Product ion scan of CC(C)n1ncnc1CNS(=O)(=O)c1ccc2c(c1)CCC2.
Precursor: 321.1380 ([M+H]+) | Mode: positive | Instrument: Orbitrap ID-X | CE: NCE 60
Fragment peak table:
145.0757 [1.000]; 135.0801 [0.971]; 115.0539 [0.725] C9H7+; 91.0539 [0.266] C7H7+; 100.0502 [0.251]
117.0696 [0.141] C9H9+; 82.0396 [0.092] C3H4N3+; 97.0505 [0.053] C3H5N4+
